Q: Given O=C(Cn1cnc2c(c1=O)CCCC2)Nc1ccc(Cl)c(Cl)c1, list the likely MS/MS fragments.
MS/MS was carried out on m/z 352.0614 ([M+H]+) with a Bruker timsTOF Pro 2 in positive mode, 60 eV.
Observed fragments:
(77.0386 0.108),
(79.0545 0.133),
(95.0605 0.380),
(96.0811 0.197),
(123.0556 0.157),
(124.0762 0.196),
(135.0921 0.082),
(138.0111 0.092),
(139.0187 0.117),
(151.0873 1.000),
(173.9882 0.114)
Collision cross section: 188.3
